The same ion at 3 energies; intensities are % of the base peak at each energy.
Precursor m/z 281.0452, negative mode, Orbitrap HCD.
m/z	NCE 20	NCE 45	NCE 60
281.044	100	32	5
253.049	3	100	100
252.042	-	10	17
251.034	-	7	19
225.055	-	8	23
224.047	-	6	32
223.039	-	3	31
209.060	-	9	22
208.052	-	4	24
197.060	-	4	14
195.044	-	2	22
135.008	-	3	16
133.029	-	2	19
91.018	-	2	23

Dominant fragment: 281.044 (C16H9O5-) at low energy, 253.049 (C15H9O4-) at high energy.
ADDUCT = [M-H]-
FORMULA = C16H10O5
SMILES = O=c1c(-c2ccc3c(c2)OCO3)coc2cc(O)ccc12
NAME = Pseudobaptigenin
